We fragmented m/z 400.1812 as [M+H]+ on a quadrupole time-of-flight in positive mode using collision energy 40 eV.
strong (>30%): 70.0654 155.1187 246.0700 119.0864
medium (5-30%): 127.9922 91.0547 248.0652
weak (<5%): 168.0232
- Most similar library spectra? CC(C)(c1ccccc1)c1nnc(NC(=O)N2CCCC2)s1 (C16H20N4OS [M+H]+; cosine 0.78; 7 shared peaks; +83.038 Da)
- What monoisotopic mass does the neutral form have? 399.1729
- Which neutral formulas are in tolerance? C20H31ClNO3P (+2.3 ppm), C20H25N5O2S (+2.6 ppm), C13H26FN5O8 (-6.6 ppm), C14H27ClF5N3O2 (+6.8 ppm), C14H30N3O8P (-7.8 ppm); 93 CHNOPSFCl formulas within 10 ppm
- From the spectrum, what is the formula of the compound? C20H25N5O2S
- Which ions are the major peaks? 246.0700 C12H12N3OS+, 168.0232 C6H6N3OS+, 155.1187 C8H15N2O+, 127.9922 C3H2N3OS+, 119.0864 C9H11+, 70.0654 C4H8N+
- Structure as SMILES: CC(C)(c1ccccc1)c1nnc(NC(=O)N2CCCC2C(=O)NC2CC2)s1
